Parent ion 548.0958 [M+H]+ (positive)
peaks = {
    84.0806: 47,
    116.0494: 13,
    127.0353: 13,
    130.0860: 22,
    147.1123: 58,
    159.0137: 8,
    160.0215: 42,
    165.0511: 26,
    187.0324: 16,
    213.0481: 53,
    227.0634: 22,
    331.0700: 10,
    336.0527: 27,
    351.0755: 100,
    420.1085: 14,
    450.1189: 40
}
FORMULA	C23H20F2N5O5PS
FRAGMENTS	450.1189 C23H18F2N5OS+, 420.1085 C22H16F2N5S+, 331.0700 C20H12FN2S+, 213.0481 C12H9N2S+, 187.0324 C10H7N2S+, 160.0215 C9H6NS+
SMILES	CC(c1nc(-c2ccc(C#N)cc2)cs1)C(Cn1cncn1)(OCOP(=O)(O)O)c1ccc(F)cc1F
NAME	Fosravuconazole
INSTRUMENT	Orbitrap ID-X
COLLISION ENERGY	NCE 15/20/30/60 merged
